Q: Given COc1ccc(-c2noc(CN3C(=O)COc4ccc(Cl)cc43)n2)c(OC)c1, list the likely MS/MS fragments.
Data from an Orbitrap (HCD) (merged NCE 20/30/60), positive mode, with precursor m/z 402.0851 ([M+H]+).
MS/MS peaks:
(224.0111,27%)|(196.0159,100%)|(168.0208,89%)|(141.0098,35%)|(140.0258,3%)|(113.0148,7%)|(95.0487,3%)
